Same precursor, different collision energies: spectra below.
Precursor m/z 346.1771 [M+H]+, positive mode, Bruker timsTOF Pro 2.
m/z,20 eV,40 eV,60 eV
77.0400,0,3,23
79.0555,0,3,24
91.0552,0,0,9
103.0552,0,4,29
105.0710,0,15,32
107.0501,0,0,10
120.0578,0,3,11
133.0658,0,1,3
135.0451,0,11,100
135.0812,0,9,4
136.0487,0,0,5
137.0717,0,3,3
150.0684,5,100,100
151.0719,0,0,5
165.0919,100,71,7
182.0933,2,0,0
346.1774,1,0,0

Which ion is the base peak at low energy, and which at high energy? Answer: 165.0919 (C10H13O2+) and 135.0451 (C8H7O2+), respectively.
Formula	C18H23N3O4
Smiles	COc1ccc(OC)c(C(C)NC(=O)Cn2cc3c(n2)CCOC3)c1
